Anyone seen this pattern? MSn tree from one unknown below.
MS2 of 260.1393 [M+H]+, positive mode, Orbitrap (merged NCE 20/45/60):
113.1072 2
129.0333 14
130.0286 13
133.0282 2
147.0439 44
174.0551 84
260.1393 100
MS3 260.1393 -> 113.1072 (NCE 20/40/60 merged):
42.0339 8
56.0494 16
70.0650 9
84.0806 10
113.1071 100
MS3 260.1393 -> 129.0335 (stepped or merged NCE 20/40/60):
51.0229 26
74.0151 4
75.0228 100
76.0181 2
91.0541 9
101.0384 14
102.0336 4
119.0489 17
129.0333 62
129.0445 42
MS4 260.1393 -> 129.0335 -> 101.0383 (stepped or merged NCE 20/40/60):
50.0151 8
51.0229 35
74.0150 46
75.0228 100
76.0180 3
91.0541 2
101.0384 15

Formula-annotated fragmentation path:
C14H18N3O2+ -(C8H5NO2)-> C6H13N2+
C14H18N3O2+ -(C5H13N3O)-> C9H5O+ -(CO)-> C8H5+
Formula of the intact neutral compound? C14H17N3O2. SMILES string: O=C1c2ccccc2C(=O)N1CCN1CCNCC1.
